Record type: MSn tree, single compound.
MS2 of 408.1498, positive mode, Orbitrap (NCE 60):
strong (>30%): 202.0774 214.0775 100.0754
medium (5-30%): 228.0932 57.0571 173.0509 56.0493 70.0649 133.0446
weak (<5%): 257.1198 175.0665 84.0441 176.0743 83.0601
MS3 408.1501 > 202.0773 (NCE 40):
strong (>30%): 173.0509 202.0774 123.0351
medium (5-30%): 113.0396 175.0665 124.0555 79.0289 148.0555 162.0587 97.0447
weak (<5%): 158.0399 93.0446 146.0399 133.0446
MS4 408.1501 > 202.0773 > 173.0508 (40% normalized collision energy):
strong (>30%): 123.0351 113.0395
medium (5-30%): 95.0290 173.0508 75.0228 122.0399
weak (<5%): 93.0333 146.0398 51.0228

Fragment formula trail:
C18H23FN5O3S+ -(C7H14N2O3S)-> C11H9FN3+ -(CH3N)-> C10H6FN2+
What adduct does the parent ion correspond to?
[M+H]+
Molecular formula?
C18H22FN5O3S
Molecular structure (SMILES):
CN(C1CN(c2ccc(-c3ccc(F)cc3)nn2)C1)S(=O)(=O)N1CCOCC1
